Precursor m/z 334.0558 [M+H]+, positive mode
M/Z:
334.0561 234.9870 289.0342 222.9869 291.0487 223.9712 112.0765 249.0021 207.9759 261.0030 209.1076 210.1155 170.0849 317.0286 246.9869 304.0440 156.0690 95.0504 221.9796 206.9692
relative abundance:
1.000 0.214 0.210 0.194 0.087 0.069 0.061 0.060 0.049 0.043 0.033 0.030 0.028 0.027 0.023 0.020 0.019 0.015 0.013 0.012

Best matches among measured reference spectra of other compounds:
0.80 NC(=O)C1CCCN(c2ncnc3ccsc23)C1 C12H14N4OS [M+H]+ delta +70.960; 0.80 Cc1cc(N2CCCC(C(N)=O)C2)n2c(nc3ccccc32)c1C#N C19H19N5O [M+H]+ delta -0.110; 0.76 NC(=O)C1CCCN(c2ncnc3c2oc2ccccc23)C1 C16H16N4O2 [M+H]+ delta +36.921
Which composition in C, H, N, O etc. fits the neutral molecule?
C15H16BrN3O
Precursor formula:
C15H17BrN3O+
Main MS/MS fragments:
291.0487 C14H16BrN2+; 289.0342 C14H14BrN2+; 234.9870 C10H8BrN2+; 222.9869 C9H8BrN2+; 112.0765 C6H10NO+
Connectivity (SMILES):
NC(=O)C1CCCN(c2ccnc3cc(Br)ccc23)C1
Instrument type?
Bruker timsTOF Pro 2
Energy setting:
40 eV
Collision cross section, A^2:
166.0
